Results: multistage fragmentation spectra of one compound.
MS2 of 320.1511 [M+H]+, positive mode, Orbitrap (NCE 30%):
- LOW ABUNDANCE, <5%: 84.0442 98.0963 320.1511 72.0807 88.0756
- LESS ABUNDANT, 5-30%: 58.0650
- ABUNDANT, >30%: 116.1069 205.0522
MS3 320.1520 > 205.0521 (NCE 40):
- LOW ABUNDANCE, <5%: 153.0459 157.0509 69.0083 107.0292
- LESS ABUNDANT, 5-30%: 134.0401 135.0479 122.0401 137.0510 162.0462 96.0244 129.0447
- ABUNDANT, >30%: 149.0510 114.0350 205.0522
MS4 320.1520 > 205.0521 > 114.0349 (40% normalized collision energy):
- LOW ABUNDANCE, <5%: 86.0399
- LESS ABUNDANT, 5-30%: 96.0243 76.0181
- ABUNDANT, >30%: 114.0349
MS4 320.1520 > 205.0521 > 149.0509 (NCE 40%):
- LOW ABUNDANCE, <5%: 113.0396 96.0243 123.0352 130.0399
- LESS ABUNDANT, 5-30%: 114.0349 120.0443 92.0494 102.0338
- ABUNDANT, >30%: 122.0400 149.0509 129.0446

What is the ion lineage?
C15H19FN5O2+ -(C6H13NO)-> C9H6FN4O+ -(CN2O)-> C8H6FN2+
Which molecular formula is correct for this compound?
C15H18FN5O2
Annotated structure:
CC1COCCCN1C(=O)Nc1ccn(-c2ncccc2F)n1
